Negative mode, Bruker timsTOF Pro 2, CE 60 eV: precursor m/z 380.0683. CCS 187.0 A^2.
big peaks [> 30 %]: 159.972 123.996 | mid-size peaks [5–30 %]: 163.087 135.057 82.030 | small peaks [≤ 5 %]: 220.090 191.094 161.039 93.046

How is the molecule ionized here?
[M-H]-
Which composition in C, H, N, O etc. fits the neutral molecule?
C16H17Cl2N5O2
Structure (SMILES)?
Cc1n[nH]nc1C(=O)N1CCCCC1C(=O)Nc1ccc(Cl)cc1Cl
Compound:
N-(2,4-dichlorophenyl)-1-(5-methyl-2H-1,2,3-triazole-4-carbonyl)piperidine-2-carboxamide
